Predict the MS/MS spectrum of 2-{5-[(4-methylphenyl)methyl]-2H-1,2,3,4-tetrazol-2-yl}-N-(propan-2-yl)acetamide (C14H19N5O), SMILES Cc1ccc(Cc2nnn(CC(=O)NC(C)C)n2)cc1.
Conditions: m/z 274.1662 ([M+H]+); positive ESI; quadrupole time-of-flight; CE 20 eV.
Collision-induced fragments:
mz | height | label
:-: | :-: | :-:
72.0813 | 7 | C4H10N+
86.0602 | 8 | C4H8NO+
100.0766 | 100 | C5H10NO+
105.0708 | 96 | C8H9+
115.0872 | 6 | 
130.0666 | 11 | 
132.0811 | 5 | 
143.0938 | 18 | 
159.0925 | 23 | 
176.1191 | 11 | 
187.0881 | 4 | 
189.1033 | 29 | 
204.1142 | 16 | 
231.1498 | 69 | 
274.1668 | 97 | C14H20N5O+
